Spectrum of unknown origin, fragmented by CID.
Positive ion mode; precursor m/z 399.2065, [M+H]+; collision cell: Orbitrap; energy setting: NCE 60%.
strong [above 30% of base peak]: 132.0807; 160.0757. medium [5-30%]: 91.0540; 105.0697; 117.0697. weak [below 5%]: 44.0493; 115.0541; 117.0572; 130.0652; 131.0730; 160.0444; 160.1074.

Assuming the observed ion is [M+H]+, M is 399.2065 - 1.0073 = 398.1992 Da.
formula_candidates=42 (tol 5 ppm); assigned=C26H26N2O2; error=-0.5 ppm; rdbe=15
Main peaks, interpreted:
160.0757 C10H10NO+, loss of C16H17NO
132.0807 C9H10N+, loss of C17H17NO2
117.0697 C9H9+, loss of C17H18N2O2
117.0572 C8H7N+, loss of C18H20NO2
105.0697 C8H9+, loss of C18H18N2O2
91.0540 C7H7+, loss of C19H20N2O2; benzyl/tropylium
Which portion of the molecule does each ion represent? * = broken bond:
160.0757 *C(C)c1ccc2c(c1)CC(=O)N2
What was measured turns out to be CC(NC(=O)C(Cc1ccccc1)Cc1ccccc1)c1ccc2c(c1)CC(=O)N2, i.e. C26H26N2O2.
